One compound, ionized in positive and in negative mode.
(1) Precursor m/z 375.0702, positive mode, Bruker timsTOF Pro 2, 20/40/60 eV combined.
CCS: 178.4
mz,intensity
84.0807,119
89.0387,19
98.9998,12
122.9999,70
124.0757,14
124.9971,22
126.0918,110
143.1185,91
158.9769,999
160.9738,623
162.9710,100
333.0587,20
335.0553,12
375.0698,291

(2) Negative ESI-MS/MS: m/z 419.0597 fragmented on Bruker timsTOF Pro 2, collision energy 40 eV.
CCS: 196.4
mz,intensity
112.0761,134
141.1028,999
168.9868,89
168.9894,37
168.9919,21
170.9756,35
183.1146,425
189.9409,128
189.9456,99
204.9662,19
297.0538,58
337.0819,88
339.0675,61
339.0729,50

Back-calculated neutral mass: 374.0629 from 375.0702 as [M+H]+; 374.0615 from 419.0597 as [M+HCOO]-.
Formula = C16H20Cl2N2O2S
Fragments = from the [M+H]+ precursor, 158.9769 C7H5Cl2+; 143.1185 C7H15N2O+; 126.0918 C7H12NO+; 122.9999 C7H4Cl+; 84.0807 C5H10N+
Smiles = O=C(CSCc1ccc(Cl)cc1Cl)NC1CCN(C(C)=O)CC1
